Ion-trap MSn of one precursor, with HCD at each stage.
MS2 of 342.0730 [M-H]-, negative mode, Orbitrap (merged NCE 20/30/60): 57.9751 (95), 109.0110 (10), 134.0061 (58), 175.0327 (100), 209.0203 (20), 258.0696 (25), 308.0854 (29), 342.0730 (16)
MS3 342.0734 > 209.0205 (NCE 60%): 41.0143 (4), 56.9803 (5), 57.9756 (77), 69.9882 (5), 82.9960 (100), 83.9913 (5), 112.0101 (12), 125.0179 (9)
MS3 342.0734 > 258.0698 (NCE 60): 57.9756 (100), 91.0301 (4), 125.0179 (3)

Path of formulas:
C17H16N3OS2- -(C8H7NO)-> C9H9N2S2-
C17H16N3OS2- -(C4H4S)-> C13H12N3OS-
Neutral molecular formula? C17H17N3OS2. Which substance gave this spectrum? 6-methyl-N-(2-methylphenyl)-4-(2-thienyl)-2-thioxo-1,2,3,4-tetrahydro-5-pyrimidinecarboxamide. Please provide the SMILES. O=C(Nc1ccccc1C)C1=C(C)NC(=S)NC1c1cccs1.
